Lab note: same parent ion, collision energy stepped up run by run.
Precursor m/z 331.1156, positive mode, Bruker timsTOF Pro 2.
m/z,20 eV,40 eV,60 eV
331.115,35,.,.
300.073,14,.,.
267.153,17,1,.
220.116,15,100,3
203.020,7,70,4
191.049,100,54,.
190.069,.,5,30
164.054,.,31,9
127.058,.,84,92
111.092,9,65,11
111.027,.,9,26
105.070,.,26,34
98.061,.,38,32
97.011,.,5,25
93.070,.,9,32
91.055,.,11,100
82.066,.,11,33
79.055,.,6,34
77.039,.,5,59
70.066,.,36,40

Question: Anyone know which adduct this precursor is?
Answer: [M+H]+
Question: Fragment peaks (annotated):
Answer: 300.073 C13H18NO3S2+, 203.020 C8H11O2S2+, 127.058 C7H11S+, 111.092 C6H11N2+, 98.061 C5H8NO+, 82.066 C5H8N+, 70.066 C4H8N+
Question: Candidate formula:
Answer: C14H22N2O3S2
Question: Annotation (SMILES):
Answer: CNC(=O)C1CCN(S(=O)(=O)c2ccc(C(C)(C)C)s2)C1
Question: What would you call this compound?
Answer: 1-[(5-tert-butylthiophen-2-yl)sulfonyl]-N-methylpyrrolidine-3-carboxamide
